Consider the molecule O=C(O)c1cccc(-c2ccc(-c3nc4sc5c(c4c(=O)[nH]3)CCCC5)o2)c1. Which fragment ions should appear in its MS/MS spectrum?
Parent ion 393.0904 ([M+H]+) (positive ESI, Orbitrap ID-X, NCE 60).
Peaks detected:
strong (>30%): 149.023
medium (5-30%): 65.038 91.054 115.054 [C9H7+] 121.028 [C7H5O2+] 125.041 135.026 139.038 159.043 168.044 170.027 180.047 205.043 [C10H9N2OS+] 214.049 223.054 319.090 [C19H15N2OS+]
